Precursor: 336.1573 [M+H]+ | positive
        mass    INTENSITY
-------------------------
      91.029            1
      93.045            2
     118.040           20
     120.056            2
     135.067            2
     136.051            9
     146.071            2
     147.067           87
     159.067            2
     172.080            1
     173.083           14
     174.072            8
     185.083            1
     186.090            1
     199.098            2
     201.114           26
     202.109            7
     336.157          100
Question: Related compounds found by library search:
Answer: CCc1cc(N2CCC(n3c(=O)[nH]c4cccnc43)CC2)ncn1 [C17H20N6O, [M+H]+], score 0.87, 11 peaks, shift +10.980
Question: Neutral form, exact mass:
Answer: 335.1495
Question: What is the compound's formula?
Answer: C17H17N7O
Question: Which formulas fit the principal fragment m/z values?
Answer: 201.114 C11H13N4+; 173.083 C9H9N4+; 147.067 C7H7N4+; 136.051 C6H6N3O+; 118.040 C6H4N3+
Question: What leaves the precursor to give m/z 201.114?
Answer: C6H5N3O
Question: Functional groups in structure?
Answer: pyridine, piperidine, imidazole, pyrimidine
Question: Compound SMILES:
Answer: N1(c2ncnc3[nH]ccc23)CCC(n2c(=O)[nH]c3cccnc32)CC1
Question: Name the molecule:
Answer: 3-(1-{7H-pyrrolo[2,3-d]pyrimidin-4-yl}piperidin-4-yl)-1H,2H,3H-imidazo[4,5-b]pyridin-2-one
Question: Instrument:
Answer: Bruker timsTOF Pro 2
Question: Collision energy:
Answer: stepped 20/40/60 eV
Question: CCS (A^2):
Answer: 177.9
